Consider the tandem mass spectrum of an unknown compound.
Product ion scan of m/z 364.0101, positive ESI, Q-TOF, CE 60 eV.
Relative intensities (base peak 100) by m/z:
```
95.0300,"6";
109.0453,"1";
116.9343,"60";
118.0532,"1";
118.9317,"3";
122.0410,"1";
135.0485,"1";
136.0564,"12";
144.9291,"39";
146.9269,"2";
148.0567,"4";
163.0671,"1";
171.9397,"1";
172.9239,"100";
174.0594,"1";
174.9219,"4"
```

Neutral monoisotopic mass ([M+H]+): 364.0101 - 1.0073 = 363.0028 Da
The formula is C15H11BrFN3O2 (+2.6 ppm, RDBE 11).
Fragment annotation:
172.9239 C5H2BrO2+, loss of C10H10FN3
116.9343 C3H2Br+, loss of C12H10FN3O2
95.0300 C6H4F+, loss of C9H8BrN3O2
Confirmed: Cc1c(NC(=O)c2coc(Br)c2)cnn1-c1ccccc1F (C15H11BrFN3O2).
